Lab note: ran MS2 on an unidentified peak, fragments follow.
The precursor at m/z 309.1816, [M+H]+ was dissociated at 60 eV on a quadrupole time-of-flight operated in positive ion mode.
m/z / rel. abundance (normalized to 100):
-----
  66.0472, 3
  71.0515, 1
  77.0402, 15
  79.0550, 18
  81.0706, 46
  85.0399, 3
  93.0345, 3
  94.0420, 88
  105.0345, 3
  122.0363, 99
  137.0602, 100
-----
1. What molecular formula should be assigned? C16H24N2O4
2. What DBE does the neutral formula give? 6
3. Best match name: 1-[(4-hydroxy-3-methoxyphenyl)methyl]-3-{[1-(methoxymethyl)cyclobutyl]methyl}urea
4. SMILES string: COCC1(CNC(=O)NCc2ccc(O)c(OC)c2)CCC1
